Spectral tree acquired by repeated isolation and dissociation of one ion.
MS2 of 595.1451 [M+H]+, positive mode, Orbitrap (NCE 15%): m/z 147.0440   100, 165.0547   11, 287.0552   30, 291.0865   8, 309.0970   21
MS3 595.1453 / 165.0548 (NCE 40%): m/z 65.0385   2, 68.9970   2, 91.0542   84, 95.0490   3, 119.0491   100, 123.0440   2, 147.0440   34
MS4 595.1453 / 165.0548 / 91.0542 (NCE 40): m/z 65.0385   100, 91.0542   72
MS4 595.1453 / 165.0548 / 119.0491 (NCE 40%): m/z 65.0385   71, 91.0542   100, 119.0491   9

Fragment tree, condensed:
C30H27O13+, minus C21H18O10 gives C9H9O3+, minus C2H2O3 gives C7H7+
C30H27O13+, minus C21H18O10 gives C9H9O3+, minus CH2O2 gives C8H7O+
Formula: C30H26O13
Class: Phenylpropanoids and polyketides > Flavonoids > Flavonoid glycosides
Smiles: O=C(C=Cc1ccc(O)cc1)OCC1OC(Oc2c(-c3ccc(O)cc3)oc3cc(O)cc(O)c3c2=O)C(O)C(O)C1O
Name: Tiliroside
